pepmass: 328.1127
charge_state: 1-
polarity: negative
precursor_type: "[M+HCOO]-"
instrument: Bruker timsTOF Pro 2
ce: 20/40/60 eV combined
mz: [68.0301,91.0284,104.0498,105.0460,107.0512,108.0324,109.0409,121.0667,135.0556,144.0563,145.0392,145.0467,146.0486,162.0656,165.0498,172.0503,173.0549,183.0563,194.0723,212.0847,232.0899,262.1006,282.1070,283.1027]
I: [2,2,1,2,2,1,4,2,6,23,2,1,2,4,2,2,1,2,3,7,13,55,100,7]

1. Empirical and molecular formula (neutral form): C13H15F2N3O2
2. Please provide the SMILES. OCC1CC(F)(F)CN1Cc1ccc(-c2ccn[nH]2)o1
